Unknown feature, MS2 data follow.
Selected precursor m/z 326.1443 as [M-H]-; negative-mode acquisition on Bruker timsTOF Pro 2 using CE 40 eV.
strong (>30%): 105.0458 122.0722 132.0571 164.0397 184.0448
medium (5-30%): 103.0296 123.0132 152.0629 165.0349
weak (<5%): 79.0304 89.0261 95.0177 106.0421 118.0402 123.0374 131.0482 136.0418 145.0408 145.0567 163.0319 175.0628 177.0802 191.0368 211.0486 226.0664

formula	C14H19F2N5O2
smiles	CC(=O)NC(C)(C)c1noc(Cc2c(C)nn(C(F)F)c2C)n1
